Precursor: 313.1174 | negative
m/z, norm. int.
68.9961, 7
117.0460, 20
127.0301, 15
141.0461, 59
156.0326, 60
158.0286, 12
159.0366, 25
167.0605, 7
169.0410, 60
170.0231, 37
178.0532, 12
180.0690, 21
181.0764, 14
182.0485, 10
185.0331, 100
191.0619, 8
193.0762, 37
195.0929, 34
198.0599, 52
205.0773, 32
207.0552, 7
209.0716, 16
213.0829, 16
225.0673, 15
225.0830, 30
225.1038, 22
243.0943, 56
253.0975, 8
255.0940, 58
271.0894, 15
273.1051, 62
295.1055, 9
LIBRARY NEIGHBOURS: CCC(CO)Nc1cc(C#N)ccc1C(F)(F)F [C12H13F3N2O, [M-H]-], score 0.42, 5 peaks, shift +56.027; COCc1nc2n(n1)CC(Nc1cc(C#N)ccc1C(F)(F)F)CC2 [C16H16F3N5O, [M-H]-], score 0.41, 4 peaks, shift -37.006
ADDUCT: [M-H]-
CANDIDATE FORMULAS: C15H17F3N2O2 (+1.5 ppm), C13H22N4OS2 (+3.7 ppm), C12H21F3N2O2S (-9.3 ppm); 47 CHNOPSFCl formulas within 10 ppm
FORMULA: C15H17F3N2O2
SMILES: C(CO)C1(CNc2cc(C#N)ccc2C(F)(F)F)CCOC1
INSTRUMENT: Bruker timsTOF Pro 2
COLLISION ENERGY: 40 eV
CCS: 165.0
